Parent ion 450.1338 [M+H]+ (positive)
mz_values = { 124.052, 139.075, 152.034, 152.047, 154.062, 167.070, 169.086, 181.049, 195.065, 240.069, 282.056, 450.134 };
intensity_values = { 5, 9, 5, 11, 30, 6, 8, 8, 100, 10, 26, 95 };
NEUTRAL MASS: 449.1275
CANDIDATE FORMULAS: C15H18F3N7O6 (-1.2 ppm), C20H27Cl2F2N3S (-1.2 ppm), C25H20FNO6 (-2.1 ppm), C17H27ClF3NO5S (+3.3 ppm), C10H22Cl2F5N9O (+4.6 ppm); 123 CHNOPSFCl formulas within 5 ppm
FORMULA: C25H20FNO6
PRECURSOR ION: C25H21FNO6+
FRAGMENTS: 282.056 C16H9FNO3+; 195.065 C10H11O4+; 154.062 C8H10O3+
SMILES: COc1cc(C(=O)Nc2ccc3oc(-c4ccccc4F)cc(=O)c3c2)cc(OC)c1OC
INSTRUMENT: Orbitrap ID-X
COLLISION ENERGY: NCE 20/30/45/60 merged
